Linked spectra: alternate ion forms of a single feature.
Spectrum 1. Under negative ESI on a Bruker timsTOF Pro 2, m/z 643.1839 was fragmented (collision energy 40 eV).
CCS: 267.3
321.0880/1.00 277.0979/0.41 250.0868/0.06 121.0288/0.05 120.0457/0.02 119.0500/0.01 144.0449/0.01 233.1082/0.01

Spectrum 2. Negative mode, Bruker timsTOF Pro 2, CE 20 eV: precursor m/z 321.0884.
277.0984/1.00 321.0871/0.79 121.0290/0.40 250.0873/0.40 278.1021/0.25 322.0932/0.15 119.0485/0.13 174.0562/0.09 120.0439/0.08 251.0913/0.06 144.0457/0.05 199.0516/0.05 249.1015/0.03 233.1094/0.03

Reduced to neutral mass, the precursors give 322.0956 from 643.1839 as [2M-H]-, 322.0957 from 321.0884 as [M-H]-.
What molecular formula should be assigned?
C18H14N2O4
MS2 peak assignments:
from the [M-H]- precursor, 277.0984 C17H13N2O2-; 144.0457 C9H6NO-; 121.0290 C7H5O2-; 120.0439 C7H6NO-; 119.0485 C8H7O-
Connectivity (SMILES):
c1(-c2nc(CNC(=O)c3cccc(C(=O)O)c3)co2)ccccc1
Name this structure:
3-{[(2-phenyl-1,3-oxazol-4-yl)methyl]carbamoyl}benzoic acid
